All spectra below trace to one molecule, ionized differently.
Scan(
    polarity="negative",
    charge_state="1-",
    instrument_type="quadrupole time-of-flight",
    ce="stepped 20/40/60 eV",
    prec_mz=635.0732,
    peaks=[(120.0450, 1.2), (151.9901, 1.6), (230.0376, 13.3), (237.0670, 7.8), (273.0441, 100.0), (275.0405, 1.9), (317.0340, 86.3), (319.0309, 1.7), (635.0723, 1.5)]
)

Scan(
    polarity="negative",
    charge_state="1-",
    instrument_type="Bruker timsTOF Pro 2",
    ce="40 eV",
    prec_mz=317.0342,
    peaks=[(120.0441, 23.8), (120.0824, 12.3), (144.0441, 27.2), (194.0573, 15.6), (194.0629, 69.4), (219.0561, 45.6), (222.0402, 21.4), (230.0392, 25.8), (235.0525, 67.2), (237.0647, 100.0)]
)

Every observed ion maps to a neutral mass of 318.0402 from 635.0732 as [2M-H]-, 318.0415 from 317.0342 as [M-H]-.
Question: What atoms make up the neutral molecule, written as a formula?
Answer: C15H11ClN2O4
Question: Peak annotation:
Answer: from the [2M-H]- precursor, 317.0340 C15H10ClN2O4-, 273.0441 C14H10ClN2O2-, 237.0670 C14H9N2O2-, 230.0376 C13H9ClNO-
Question: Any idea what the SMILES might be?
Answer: O=C(O)c1cc(NC(=O)c2cccc(C(N)=O)c2)ccc1Cl
